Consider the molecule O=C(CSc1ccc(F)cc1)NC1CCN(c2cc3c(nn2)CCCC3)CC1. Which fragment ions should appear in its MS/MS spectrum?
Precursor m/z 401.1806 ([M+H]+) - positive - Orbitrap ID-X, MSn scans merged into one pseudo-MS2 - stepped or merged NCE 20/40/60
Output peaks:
79.054   13 "C6H7+"
82.065   4 "C5H8N+"
105.045   3 "C6H5N2+"
106.065   5 "C7H8N+"
108.068   3 "C6H8N2+"
133.076   7 "C8H9N2+"
134.084   5 "C8H10N2+"
135.092   4 "C8H11N2+"
150.103   29 "C8H12N3+"
162.103   100 "C9H12N3+"
176.118   58 "C10H14N3+"
188.118   24 "C11H14N3+"
214.134   4 "C13H16N3+"
216.150   43 "C13H18N3+"
231.161   3 "C13H19N4+"
401.181   49 "C21H26FN4OS+"
